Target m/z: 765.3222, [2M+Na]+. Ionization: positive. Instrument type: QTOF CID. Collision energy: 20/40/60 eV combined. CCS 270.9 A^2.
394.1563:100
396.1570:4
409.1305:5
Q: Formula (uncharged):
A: C20H25N3O2S
